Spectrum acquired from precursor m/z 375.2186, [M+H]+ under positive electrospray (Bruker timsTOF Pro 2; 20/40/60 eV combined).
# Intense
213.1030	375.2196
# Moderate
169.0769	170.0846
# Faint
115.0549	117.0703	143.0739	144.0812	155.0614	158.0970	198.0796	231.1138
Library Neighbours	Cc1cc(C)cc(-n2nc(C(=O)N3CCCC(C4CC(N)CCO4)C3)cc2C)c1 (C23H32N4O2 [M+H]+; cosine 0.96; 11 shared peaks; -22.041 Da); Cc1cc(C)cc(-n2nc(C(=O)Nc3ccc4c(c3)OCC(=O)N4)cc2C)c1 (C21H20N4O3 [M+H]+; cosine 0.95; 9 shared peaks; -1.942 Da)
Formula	C23H26N4O
Precursor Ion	C23H27N4O+
Smiles	Cc1cc(C)cc(-n2nc(C(=O)N3CCC(c4ccncc4)CC3)cc2C)c1
